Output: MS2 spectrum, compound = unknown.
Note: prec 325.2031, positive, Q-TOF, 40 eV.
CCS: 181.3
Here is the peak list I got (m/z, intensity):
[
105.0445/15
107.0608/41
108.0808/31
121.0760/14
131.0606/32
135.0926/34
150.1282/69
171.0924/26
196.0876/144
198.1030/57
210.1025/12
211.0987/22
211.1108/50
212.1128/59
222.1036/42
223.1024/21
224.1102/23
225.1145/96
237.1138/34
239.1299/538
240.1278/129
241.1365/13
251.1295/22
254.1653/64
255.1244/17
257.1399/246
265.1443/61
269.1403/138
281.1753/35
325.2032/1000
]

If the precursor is [M+H]+, then M = 325.2031 - 1.0073 = 324.1958 Da.
Even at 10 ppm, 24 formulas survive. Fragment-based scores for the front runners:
C19H24N4O +2.5 ppm, 97%
C17H29N2O2P -2.6 ppm, 90%
C18H29ClN2O -3.1 ppm, 86%
C9H22F2N10O +3.7 ppm, 86%
C12H21FN10 +7.3 ppm, 84%
Chosen: C19H24N4O. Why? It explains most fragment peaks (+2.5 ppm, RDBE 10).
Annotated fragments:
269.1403 C15H17N4O+, loss of C4H8
257.1399 C14H17N4O+, loss of C5H8
239.1299 C14H15N4+, loss of C5H10O
225.1145 C13H13N4+, loss of C6H12O
196.0876 C12H10N3+, loss of C7H15NO
Top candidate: 2-(propan-2-yl)-4-[2-(pyridin-2-yl)-5H,6H,7H-cyclopenta[d]pyrimidin-4-yl]morpholine, C19H24N4O, SMILES CC(C)C1CN(c2nc(-c3ccccn3)nc3c2CCC3)CCO1
